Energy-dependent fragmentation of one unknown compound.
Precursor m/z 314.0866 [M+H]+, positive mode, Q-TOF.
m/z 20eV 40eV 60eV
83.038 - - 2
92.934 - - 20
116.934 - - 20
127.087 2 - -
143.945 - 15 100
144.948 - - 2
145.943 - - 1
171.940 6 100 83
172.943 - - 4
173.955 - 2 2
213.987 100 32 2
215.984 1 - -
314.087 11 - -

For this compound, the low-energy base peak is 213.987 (C8H9BrNO+) and the high-energy base peak is 143.945 (C4H3BrN+).
Q: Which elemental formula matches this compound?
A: C13H20BrN3O
Q: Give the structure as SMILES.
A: CC1CNCCN1C(=O)c1cc(Br)cn1C(C)C
Q: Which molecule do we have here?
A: 1-[4-bromo-1-(propan-2-yl)-1H-pyrrole-2-carbonyl]-2-methylpiperazine
